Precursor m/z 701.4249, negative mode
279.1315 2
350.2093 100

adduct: [2M-H]-
formula: C18H29N3O4
precursor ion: C36H57N6O8-
instrument: Bruker timsTOF Pro 2
collision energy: 40 eV
ccs: 261.2
